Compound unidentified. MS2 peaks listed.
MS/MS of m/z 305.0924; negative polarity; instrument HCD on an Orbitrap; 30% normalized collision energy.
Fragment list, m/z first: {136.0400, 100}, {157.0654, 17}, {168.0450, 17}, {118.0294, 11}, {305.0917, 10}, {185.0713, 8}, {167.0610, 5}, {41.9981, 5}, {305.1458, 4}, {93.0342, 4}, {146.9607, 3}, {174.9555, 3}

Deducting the [M-H]- adduct from the precursor gives 305.0924 + 1.0073 = 306.0997 Da.
Formula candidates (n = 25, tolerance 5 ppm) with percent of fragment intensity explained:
C12H15N6O2P +0.9 ppm, 97%
C8H12F2N8O3 -1.2 ppm, 97%
C18H14N2O3 -2.5 ppm, 97%
Result: C18H14N2O3 (-2.5 ppm, RDBE 13). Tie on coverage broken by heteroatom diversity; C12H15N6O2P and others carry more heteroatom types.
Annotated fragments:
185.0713 C11H9N2O-, loss of C7H4O2
168.0450 C11H6NO-, loss of C7H7NO2
167.0610 C11H7N2-, loss of C7H6O3
136.0400 C7H6NO2-, loss of C11H7NO
118.0294 C7H4NO-, loss of C11H9NO2
93.0342 C6H5O-, loss of C12H8N2O2
41.9981 CNO-, loss of C17H13NO2; cyanate
Annotated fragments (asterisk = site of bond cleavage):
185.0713 *NN=Cc1c(O)ccc2ccccc12
168.0450 *N=Cc1c(O)ccc2ccccc12
167.0610 *NN=Cc1c(*)ccc2ccccc12
136.0400 *NC(=O)c1ccccc1O
What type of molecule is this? Naphthalenes / Naphthols and derivatives
Conclusion: HNASH, C18H14N2O3, O=C(NN=Cc1c(O)ccc2ccccc12)c1ccccc1O.
